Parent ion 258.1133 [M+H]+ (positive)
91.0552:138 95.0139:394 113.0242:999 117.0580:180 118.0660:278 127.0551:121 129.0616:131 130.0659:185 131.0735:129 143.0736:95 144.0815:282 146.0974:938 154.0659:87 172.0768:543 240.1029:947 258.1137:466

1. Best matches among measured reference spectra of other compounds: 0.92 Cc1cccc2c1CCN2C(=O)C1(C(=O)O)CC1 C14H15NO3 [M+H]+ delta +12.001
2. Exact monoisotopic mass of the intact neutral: 257.1052
3. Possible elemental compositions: C8H15N7OS (+0.6 ppm), C6H17FN5O3P (+2.8 ppm), C15H15NO3 (+3.2 ppm); 20 CHNOPSFCl formulas within 10 ppm
4. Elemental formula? C15H15NO3
5. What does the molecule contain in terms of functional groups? carboxylic acid, amide, benzene ring
6. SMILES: O=C(O)C1(C(=O)N2CC3(CC3)c3ccccc32)CC1
7. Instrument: Bruker timsTOF Pro 2
8. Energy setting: stepped 20/40/60 eV
9. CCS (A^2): 158.1
